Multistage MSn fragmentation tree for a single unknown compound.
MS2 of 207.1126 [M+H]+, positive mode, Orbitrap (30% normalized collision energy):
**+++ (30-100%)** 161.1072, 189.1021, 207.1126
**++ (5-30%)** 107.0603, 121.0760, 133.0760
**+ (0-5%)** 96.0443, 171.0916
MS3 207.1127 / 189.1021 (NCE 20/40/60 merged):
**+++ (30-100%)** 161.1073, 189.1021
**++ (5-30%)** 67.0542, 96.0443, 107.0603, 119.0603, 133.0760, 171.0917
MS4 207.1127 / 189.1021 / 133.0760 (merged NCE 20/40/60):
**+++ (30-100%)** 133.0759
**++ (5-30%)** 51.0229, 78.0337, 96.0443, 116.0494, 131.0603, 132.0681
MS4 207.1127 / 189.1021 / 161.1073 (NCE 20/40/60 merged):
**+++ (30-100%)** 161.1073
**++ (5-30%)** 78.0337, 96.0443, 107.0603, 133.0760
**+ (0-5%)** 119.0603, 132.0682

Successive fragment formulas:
C11H15N2O2+, minus H2O gives C11H13N2O+, minus C3H4O gives C8H9N2+
C11H15N2O2+, minus H2O gives C11H13N2O+, minus CO gives C10H13N2+
Q: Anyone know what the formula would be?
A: C11H14N2O2
Q: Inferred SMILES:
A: O=C(O)C1CCCN(c2ccccn2)C1
